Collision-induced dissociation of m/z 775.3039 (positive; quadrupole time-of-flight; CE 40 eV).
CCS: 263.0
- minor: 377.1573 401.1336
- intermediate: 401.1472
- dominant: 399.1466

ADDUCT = [2M+Na]+
NEUTRAL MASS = 376.1569
FORMULA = C18H24N4O3S
